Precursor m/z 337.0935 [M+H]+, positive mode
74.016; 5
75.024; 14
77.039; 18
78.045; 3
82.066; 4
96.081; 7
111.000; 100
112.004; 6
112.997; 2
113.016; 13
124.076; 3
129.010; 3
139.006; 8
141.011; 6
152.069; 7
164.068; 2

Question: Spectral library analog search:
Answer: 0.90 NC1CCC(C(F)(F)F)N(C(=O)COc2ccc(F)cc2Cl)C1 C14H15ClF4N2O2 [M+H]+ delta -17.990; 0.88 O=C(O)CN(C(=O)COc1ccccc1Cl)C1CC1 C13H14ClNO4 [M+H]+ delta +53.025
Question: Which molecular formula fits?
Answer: C14H16ClF3N2O2
Question: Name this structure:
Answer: 1-[5-amino-2-(trifluoromethyl)piperidin-1-yl]-2-(4-chlorophenoxy)ethan-1-one
Question: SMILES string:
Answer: FC(F)(F)C1CCC(N)CN1C(=O)COc1ccc(Cl)cc1
Question: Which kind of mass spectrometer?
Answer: Bruker timsTOF Pro 2
Question: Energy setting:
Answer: 60 eV
Question: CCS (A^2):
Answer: 168.2
